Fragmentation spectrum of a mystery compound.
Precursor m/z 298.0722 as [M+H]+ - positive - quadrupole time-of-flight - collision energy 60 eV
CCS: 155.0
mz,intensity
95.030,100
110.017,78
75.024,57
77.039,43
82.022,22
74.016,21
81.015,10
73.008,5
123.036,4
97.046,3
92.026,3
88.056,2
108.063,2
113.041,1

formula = C11H14F3NO3S
smiles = CCN(CC(F)F)S(=O)(=O)c1ccc(F)c(OC)c1
